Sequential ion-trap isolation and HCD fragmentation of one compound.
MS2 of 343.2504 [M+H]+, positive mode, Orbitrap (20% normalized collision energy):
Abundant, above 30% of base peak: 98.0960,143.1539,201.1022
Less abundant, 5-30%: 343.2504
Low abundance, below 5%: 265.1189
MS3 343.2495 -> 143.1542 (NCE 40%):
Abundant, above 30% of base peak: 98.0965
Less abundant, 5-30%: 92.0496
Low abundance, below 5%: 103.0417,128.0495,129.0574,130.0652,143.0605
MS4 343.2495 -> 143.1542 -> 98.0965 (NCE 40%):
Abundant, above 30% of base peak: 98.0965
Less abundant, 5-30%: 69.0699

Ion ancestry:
C20H31N4O+ -(C12H12N2O)-> C8H19N2+ -(C2H7N)-> C6H12N+
Formula	C20H30N4O
Smiles	CN(C)CC1CCN(C(=O)C(C)(C)Cc2nc3ccccc3[nH]2)CC1
